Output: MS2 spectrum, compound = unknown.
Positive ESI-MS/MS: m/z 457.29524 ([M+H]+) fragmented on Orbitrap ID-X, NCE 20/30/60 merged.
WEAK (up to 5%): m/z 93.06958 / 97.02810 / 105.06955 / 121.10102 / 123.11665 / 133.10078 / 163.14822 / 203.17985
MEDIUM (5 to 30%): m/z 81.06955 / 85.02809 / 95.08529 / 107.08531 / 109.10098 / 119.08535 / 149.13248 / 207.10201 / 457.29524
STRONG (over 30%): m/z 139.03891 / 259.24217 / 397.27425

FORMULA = C28H40O5
GROUPS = ester
SMILES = CC(=O)OC1CCC2(C)C(CCC3(C)C4Cc5c(oc(C)cc5=O)OC4(C)CCC32)C1(C)C
NAME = Chevalone C
